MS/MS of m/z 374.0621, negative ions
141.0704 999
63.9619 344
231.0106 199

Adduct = [M+Cl]-
Formula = C19H17NO3S
Smiles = Cc1cccc(NC(=O)CS(=O)(=O)c2ccc3ccccc3c2)c1
Instrument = Orbitrap ID-X
Collision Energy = NCE 60
